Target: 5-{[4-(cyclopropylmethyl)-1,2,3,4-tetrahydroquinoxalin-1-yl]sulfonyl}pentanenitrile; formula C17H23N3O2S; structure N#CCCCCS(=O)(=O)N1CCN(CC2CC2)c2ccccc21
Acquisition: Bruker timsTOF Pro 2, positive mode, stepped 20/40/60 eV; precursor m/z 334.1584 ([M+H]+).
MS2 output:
strong (>30%): 188.132
medium (5-30%): 133.077 147.093 187.124
weak (<5%): 132.069 270.198
Collision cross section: 171.6
